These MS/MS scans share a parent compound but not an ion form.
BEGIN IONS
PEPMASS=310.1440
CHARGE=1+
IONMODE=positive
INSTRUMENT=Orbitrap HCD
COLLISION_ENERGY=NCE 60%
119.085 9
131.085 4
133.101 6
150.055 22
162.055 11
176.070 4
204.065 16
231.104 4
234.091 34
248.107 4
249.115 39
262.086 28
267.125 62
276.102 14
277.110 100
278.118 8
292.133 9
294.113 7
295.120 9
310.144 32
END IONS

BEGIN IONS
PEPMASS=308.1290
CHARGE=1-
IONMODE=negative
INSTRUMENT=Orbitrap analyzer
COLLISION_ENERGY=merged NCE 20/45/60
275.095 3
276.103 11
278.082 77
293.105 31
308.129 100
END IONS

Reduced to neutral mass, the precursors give 309.1367 from 310.1440 as [M+H]+, 309.1363 from 308.1290 as [M-H]-.
{"formula": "C19H19NO3", "fragments": "from the [M+H]+ precursor, 277.110 C18H15NO2+; 267.125 C17H17NO2+; 262.086 C17H12NO2+; 249.115 C17H15NO+; 234.091 C16H12NO+", "smiles": "COc1ccc2c(=O)c(-c3c(C)cc(C)cc3C)c(O)[nH]c2c1"}
